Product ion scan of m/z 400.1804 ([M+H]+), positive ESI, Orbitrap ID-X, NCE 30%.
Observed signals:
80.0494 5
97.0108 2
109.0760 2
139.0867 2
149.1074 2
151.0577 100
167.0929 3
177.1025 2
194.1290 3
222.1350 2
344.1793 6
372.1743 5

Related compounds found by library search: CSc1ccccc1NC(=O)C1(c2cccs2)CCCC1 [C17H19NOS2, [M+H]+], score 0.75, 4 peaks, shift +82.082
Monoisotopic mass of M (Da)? 399.1729
Which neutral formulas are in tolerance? C12H27ClFN9OS (-0.2 ppm), C20H25N5O2S (+0.6 ppm), C15H28F2N3O5P (-0.9 ppm), C19H27ClFN3O3 (+1.6 ppm); 43 CHNOPSFCl formulas within 5 ppm
Write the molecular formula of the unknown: C20H25N5O2S
Peak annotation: 167.0929 C7H11N4O+; 151.0577 C9H11S+; 80.0494 C5H6N+
Predicted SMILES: O=C1CCCN1Cc1cn(C2CN(C(=O)C3(c4cccs4)CCCC3)C2)nn1
